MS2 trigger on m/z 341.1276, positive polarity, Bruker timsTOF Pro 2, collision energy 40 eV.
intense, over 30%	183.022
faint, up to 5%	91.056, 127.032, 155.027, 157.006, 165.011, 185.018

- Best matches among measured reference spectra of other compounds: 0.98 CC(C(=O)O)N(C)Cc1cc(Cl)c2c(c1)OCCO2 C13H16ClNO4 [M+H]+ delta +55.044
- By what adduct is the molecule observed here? [M+H]+
- Give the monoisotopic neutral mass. 340.1190
- Top-ranked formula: C16H21ClN2O4
- Major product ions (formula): 183.022 C9H8ClO2+, 157.006 C7H6ClO2+, 155.027 C8H8ClO+
- Please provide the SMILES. NC(=O)CC1(O)CCCN(Cc2cc3c(cc2Cl)OCCO3)C1
- Putative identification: 2-{1-[(7-chloro-2,3-dihydro-1,4-benzodioxin-6-yl)methyl]-3-hydroxypiperidin-3-yl}acetamide
